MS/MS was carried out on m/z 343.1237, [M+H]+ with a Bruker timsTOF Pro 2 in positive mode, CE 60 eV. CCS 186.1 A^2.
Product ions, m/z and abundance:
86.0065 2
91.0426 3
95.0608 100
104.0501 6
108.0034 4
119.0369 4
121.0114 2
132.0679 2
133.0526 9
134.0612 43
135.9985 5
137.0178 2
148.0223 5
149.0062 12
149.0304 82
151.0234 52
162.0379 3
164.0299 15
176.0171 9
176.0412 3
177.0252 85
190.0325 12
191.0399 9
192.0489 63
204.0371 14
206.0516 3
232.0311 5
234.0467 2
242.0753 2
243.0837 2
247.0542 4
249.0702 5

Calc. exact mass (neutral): 342.1150. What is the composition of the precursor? C17H19N4O2S+. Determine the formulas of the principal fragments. 232.0311 C11H8N2O2S+, 204.0371 C10H8N2OS+, 192.0489 C10H10NOS+, 191.0399 C8H7N4S+, 190.0325 C10H8NOS+, 176.0171 C9H6NOS+, 149.0304 C8H7NS+, 95.0608 C5H7N2+. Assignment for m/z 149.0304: C8H7NS+. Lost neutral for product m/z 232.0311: C6H11N2. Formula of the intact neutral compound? C17H18N4O2S. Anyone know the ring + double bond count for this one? 11. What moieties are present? amide, methoxy, benzene ring, pyrazole, thiazole. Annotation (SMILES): COc1ccc(-c2ncc(C(=O)N(C)Cc3cnn(C)c3)s2)cc1. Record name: 2-(4-methoxyphenyl)-N-methyl-N-[(1-methyl-1H-pyrazol-4-yl)methyl]-1,3-thiazole-5-carboxamide.
